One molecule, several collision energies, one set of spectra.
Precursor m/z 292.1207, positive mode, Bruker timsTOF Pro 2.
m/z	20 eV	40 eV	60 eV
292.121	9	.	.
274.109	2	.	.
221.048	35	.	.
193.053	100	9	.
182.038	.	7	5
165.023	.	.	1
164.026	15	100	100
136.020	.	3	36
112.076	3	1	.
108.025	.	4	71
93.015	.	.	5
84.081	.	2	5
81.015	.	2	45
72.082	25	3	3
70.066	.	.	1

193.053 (C8H6FN4O+) is most intense at low collision energy but is overtaken by 164.026 (C7H3FN3O+) at high collision energy.
Question: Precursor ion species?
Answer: [M+H]+
Question: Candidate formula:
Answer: C13H14FN5O2
Question: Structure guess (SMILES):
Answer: O=C(NCC(=O)N1CCCC1)c1cc(F)cc2n[nH]nc12
